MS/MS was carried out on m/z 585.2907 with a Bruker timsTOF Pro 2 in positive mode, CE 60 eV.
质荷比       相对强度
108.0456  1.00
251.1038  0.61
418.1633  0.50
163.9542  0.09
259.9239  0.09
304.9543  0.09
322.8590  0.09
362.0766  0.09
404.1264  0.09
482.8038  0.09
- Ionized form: [2M+H]+
- Elemental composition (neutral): C15H20N2O4
- Top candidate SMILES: CC(C)Oc1cncc(C(=O)N2CCC(C(=O)O)CC2)c1
